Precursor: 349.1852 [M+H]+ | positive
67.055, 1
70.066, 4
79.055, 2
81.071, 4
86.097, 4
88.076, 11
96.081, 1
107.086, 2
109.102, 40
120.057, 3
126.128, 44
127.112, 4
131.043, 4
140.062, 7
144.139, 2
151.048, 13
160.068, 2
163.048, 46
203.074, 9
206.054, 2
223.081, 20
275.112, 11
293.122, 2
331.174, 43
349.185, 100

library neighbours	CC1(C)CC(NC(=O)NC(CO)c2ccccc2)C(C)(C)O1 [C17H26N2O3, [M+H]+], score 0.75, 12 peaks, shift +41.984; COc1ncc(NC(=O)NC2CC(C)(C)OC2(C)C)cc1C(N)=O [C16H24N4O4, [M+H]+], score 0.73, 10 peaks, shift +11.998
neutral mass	348.1773
formula	C15H23F3N4O2
precursor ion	C15H24F3N4O2+
smiles	C1(C)(C)OC(C)(C)CC1NC(=O)NCc1cn(C)nc1C(F)(F)F
name	3-{[1-methyl-3-(trifluoromethyl)-1H-pyrazol-4-yl]methyl}-1-(2,2,5,5-tetramethyloxolan-3-yl)urea
instrument	Bruker timsTOF Pro 2
collision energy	stepped 20/40/60 eV
ccs	174.9
